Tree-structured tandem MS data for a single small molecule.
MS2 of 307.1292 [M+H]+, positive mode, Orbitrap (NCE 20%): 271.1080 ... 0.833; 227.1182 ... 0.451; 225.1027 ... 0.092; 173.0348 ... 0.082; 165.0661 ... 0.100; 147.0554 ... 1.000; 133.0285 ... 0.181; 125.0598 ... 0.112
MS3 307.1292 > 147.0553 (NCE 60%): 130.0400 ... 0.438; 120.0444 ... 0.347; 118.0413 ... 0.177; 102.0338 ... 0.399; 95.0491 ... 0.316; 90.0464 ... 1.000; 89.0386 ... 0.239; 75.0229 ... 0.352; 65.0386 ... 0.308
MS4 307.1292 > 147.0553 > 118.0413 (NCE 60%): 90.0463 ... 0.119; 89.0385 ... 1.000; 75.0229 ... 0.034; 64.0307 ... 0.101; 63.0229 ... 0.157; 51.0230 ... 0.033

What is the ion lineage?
C15H19N2O5+ -(C7H12O4)-> C8H7N2O+ -(HN2)-> C8H6O+
Formula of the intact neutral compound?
C15H18N2O5
Canonical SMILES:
O=C(O)CCCCCC(=O)NN=Cc1ccccc1C(=O)O
Common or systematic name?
IDE1
